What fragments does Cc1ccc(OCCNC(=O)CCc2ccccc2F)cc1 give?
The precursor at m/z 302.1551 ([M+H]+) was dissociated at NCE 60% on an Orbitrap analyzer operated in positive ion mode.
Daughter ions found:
m/z 44.049: 90 [C2H6N+]
m/z 85.052: 6 [C4H7NO+]
m/z 103.054: 50 [C8H7+]
m/z 109.044: 93 [C7H6F+]
m/z 123.060: 100 [C8H8F+]
m/z 150.071: 4 [C9H9FN+]
m/z 194.098: 18 [C11H13FNO+]
